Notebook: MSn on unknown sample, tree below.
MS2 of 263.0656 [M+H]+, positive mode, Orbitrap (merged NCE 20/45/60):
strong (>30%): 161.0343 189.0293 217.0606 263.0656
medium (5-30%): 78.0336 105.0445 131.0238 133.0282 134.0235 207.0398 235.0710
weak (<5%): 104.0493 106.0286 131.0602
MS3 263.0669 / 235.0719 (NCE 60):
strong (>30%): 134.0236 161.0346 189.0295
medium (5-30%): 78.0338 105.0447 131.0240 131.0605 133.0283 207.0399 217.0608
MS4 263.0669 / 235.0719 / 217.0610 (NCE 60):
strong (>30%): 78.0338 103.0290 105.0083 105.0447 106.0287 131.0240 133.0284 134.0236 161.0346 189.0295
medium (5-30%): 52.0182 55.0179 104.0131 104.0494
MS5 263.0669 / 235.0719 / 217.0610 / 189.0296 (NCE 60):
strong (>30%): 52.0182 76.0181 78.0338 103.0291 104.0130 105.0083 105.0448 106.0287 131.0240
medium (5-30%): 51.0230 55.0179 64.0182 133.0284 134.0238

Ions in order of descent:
C12H11N2O5+, minus CO gives C11H11N2O4+, minus H2O gives C11H9N2O3+, minus C2H4 gives C9H5N2O3+
Formula	C12H10N2O5
Class	Organoheterocyclic compounds > Diazanaphthalenes > Benzodiazines
Name	cinoxacin
Smiles	CCn1nc(C(=O)O)c(=O)c2cc3c(cc21)OCO3
